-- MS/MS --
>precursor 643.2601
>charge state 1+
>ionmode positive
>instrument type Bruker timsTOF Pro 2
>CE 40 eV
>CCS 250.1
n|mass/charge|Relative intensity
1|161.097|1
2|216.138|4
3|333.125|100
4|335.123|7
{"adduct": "[2M+Na]+", "neutral_mass": "310.1351", "formula": "C15H22N2O3S", "fragments": "333.125 C15H22N2NaO3S+, 216.138 C14H18NO+", "smiles": "CNS(=O)(=O)CC1CCCN1C(=O)c1ccc(C)c(C)c1"}
